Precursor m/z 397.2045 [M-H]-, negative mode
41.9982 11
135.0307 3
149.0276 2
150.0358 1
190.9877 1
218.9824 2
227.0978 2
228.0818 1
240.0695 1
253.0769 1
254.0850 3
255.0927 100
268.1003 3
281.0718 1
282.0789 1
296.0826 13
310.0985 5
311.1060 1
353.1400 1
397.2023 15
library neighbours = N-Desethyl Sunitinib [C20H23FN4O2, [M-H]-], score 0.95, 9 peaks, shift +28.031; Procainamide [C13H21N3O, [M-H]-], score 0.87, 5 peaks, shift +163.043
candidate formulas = C22H27FN4O2 (-0.1 ppm), C25H26N4O (+2.8 ppm), C18H36Cl2N2O3 (+3.7 ppm); 35 CHNOPSFCl formulas within 5 ppm
formula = C22H27FN4O2
fragments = 41.9982 CNO-
rdbe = 11
class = Organoheterocyclic compounds > Indoles and derivatives > Indolines
name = Sunitinib
smiles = CCN(CC)CCNC(=O)c1c(C)[nH]c(C=C2C(=O)Nc3ccc(F)cc32)c1C
instrument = Orbitrap ID-X
collision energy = NCE 45
